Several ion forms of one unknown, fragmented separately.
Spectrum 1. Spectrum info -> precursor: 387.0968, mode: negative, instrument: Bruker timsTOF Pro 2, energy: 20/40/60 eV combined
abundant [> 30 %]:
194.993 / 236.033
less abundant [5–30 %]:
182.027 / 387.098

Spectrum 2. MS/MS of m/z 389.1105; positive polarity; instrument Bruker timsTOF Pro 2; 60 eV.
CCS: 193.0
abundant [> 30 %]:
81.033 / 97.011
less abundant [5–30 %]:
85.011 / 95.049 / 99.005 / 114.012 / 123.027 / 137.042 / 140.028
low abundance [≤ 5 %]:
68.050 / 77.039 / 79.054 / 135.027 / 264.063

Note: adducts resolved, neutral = 388.1041 from 387.0968 as [M-H]-; 388.1032 from 389.1105 as [M+H]+.
Question: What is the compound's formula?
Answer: C18H20N4O2S2
Question: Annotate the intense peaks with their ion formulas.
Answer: from the [M-H]- precursor, 236.033 C10H10N3S2-, 182.027 C8H8NO2S-
Question: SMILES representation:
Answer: C(=O)(NCc1ccco1)C(C)Sc1nnc(Cc2cccs2)n1C1CC1
